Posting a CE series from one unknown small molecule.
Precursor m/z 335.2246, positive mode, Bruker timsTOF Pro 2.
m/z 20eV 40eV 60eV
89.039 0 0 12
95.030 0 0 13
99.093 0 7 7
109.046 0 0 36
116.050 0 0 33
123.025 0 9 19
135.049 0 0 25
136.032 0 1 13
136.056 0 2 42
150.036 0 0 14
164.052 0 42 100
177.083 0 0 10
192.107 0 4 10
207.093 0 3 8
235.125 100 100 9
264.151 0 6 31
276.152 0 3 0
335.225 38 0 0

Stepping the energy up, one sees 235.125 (C13H16FN2O+) lose its lead to 164.052 (C9H7FNO+).
ADDUCT: [M+H]+
FRAGMENTS: 264.151 C14H19FN3O+; 235.125 C13H16FN2O+; 177.083 C10H10FN2+; 164.052 C9H7FNO+; 150.036 C8H5FNO+; 136.056 C8H7FN+; 135.049 C8H6FN+; 123.025 C7H4FO+
FORMULA: C18H27FN4O
SMILES: CCN1CCN(c2ccc(C(=O)N3CCC(CN)C3)cc2F)CC1
